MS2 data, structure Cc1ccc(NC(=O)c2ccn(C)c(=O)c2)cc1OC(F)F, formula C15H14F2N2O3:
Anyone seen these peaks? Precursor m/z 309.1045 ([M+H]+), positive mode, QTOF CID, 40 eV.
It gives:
# Major [>30%]
80.050 [C5H6N+], 108.045, 109.053 [C6H7NO+], 136.040, 198.082, 199.087 [C12H11N2O+], 213.103 [C13H13N2O+], 241.097 [C14H13N2O2+]
# Moderate [5-30%]
79.054 [C6H7+], 185.108 [C12H13N2+], 200.071, 226.074
Collision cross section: 163.0
